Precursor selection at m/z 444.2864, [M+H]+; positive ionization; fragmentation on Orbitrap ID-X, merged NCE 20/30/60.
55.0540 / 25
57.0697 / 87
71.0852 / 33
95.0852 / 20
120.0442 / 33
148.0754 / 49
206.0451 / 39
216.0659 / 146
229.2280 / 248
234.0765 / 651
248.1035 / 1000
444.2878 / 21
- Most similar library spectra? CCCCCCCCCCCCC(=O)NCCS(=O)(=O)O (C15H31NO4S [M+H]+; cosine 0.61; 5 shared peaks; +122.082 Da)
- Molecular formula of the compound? C25H37N3O4
- Name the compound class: Quinolines and derivatives / Quinoline carboxamides
- Structure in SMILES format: O=C(NNC(=O)CCCCCCCCCCCC)c1c(O)c2ccccc2n(CC)c1=O
